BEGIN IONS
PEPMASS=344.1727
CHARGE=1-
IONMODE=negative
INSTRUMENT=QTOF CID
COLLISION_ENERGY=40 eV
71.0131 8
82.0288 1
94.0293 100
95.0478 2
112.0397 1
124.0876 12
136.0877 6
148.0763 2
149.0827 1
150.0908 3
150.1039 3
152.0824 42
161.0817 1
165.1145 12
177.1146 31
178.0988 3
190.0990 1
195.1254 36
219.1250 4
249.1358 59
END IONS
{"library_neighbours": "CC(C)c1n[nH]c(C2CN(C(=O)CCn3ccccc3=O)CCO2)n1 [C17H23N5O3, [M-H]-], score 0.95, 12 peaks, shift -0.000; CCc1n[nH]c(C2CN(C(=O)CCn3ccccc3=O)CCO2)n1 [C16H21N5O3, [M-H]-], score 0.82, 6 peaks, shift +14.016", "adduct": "[M-H]-", "formula": "C17H23N5O3", "fragments": "249.1358 C12H17N4O2-, 195.1254 C9H15N4O-, 177.1146 C9H13N4-, 165.1145 C8H13N4-, 152.0824 C7H10N3O-, 124.0876 C6H10N3-, 94.0293 C5H4NO-, 71.0131 C3H3O2-", "groups": "amide, pyridine, morpholine", "smiles": "CCCc1n[nH]c(C2CN(C(=O)CCn3ccccc3=O)CCO2)n1"}
